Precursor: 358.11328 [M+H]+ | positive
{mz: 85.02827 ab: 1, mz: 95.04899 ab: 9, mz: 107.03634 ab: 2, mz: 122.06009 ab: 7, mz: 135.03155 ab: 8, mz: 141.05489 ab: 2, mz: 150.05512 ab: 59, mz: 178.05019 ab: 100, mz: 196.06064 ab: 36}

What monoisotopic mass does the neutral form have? 357.1060
Neutral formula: C15H19NO9
Superclass/class: Carbohydrates and carbohydrate conjugates
Substructures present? lactam; alcohol; methoxy; glycoside; benzene ring
Structure, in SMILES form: COc1ccc2c(c1)OC(OC1OC(CO)C(O)C(O)C1O)C(=O)N2
Compound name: (2S,3R,4S,5S,6R)-2-[[(2R)-3-hydroxy-7-methoxy-2H-1,4-benzoxazin-2-yl]oxy]-6-(hydroxymethyl)oxane-3,4,5-triol
Common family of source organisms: Poaceae
Which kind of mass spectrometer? Orbitrap ID-X
Energy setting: merged NCE 15/20/60
